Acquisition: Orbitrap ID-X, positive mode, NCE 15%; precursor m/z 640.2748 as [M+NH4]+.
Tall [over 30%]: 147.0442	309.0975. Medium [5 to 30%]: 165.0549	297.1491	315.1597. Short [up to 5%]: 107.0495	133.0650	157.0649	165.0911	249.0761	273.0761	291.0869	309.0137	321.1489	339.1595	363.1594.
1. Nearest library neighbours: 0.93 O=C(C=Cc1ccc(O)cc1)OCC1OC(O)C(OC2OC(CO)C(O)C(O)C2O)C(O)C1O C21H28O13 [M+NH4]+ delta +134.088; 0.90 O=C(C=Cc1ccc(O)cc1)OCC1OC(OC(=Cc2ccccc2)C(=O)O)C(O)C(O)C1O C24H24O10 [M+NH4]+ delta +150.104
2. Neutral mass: 622.2414
3. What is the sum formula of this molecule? C34H38O11
4. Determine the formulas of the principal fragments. 315.1597 C19H23O4+, 309.0975 C15H17O7+, 297.1491 C19H21O3+, 165.0549 C9H9O3+, 147.0442 C9H7O2+
5. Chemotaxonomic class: Phenylpropanoids and polyketides > Diarylheptanoids > Linear diarylheptanoids
6. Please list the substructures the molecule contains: ester; ketone; phenol; alcohol; glycoside; benzene ring
7. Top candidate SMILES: c1cc(CCC(=O)CC(CCc2ccc(O)cc2)OC2OC(COC(=O)C=Cc3ccc(O)cc3)C(O)C(O)C2O)ccc1O
